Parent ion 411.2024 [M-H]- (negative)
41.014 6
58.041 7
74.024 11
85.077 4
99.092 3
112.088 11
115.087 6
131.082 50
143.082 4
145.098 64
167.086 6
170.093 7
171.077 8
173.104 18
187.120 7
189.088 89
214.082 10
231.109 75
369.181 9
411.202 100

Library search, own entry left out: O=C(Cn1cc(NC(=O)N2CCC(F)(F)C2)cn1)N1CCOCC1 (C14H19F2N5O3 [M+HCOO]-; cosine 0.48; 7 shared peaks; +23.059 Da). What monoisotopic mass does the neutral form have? 412.2111. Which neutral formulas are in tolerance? C22H36O3S2 (-2.2 ppm), C18H24N10O2 (+3.2 ppm), C22H28N4O4 (-3.3 ppm); 47 CHNOPSFCl formulas within 5 ppm. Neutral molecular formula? C22H28N4O4. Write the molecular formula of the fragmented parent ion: C22H27N4O4-. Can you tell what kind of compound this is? Benzene and substituted derivatives / Diphenylmethanes. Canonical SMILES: NC(N)=NCCCC(NC(=O)COCC(c1ccccc1)c1ccccc1)C(=O)O. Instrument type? Orbitrap ID-X. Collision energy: stepped or merged NCE 20/30/60.
